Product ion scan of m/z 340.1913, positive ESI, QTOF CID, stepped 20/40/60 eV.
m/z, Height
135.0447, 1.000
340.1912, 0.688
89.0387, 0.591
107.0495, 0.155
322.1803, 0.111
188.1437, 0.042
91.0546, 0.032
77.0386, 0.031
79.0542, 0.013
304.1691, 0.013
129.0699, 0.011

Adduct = [M+H]+
Neutral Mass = 339.1834
Formula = C21H25NO3
Groups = amide, alcohol, benzene ring, piperidine
Smiles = O=C(c1cccc(CO)c1)N1CCCC(CO)(Cc2ccccc2)C1
Name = {3-[3-benzyl-3-(hydroxymethyl)piperidine-1-carbonyl]phenyl}methanol
